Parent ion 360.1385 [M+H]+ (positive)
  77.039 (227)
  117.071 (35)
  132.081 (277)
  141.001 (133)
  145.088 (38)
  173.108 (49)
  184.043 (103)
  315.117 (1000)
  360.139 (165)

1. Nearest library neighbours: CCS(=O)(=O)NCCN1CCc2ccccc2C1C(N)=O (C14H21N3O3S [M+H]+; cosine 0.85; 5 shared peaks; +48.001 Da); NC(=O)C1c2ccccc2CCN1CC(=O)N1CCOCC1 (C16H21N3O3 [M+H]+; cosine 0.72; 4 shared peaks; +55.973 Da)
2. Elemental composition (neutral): C18H21N3O3S
3. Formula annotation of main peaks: 315.117 C17H19N2O2S+, 184.043 C8H10NO2S+, 141.001 C6H5O2S+, 132.081 C9H10N+, 77.039 C6H5+
4. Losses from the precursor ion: CH3NO (formamide (or NH3 + CO)) to 315.117
5. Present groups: amide, tertiary amine, sulfonamide, benzene ring
6. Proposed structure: c12ccccc1CCN(CCNS(=O)(=O)c1ccccc1)C2C(N)=O
7. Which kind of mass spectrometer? Bruker timsTOF Pro 2
8. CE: stepped 20/40/60 eV
9. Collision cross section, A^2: 182.5
